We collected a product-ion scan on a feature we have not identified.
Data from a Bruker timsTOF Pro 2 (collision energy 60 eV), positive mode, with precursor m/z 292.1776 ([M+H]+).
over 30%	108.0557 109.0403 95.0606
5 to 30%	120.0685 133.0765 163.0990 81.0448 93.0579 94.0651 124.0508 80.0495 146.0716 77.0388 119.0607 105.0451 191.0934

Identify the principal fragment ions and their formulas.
163.0990 C8H11N4+; 109.0403 C5H5N2O+; 108.0557 C5H6N3+; 95.0606 C5H7N2+; 94.0651 C6H8N+; 93.0579 C6H7N+; 81.0448 C4H5N2+; 80.0495 C5H6N+
Which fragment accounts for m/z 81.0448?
C4H5N2+
Precursor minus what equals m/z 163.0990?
C6H11NO2
Write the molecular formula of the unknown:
C14H21N5O2
Ring/double-bond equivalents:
7
Anyone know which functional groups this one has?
alcohol, tertiary amine, imidazole
Structure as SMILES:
C1N(CC(O)CC)CC1(C)c1nnc(-c2cn(C)cn2)o1
